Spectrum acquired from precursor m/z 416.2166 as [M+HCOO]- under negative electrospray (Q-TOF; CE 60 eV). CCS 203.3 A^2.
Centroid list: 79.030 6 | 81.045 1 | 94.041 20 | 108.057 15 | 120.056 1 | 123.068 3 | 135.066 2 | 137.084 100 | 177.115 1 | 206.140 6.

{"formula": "C17H25N9O", "groups": "aniline nitrogen, urea, pyrrolidine, pyrimidine", "smiles": "CNc1cc(N2CCCC2CNC(=O)NCCNc2cnccn2)ncn1"}
